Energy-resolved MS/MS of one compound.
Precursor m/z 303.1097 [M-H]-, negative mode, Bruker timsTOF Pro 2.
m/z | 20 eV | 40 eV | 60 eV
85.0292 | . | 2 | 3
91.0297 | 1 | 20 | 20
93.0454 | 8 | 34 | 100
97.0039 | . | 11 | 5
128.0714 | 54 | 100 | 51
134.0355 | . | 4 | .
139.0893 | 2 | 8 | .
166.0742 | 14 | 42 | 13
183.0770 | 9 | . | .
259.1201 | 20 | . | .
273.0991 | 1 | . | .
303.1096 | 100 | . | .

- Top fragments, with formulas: 259.1201 C13H15N4O2-; 128.0714 C6H10NO2-
- Which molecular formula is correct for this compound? C14H16N4O4
- Putative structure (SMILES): CC1(C(=O)O)CCN(C(=O)Cn2nc3ccccn3c2=O)C1
- Proper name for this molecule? 3-methyl-1-(2-{3-oxo-2H,3H-[1,2,4]triazolo[4,3-a]pyridin-2-yl}acetyl)pyrrolidine-3-carboxylic acid
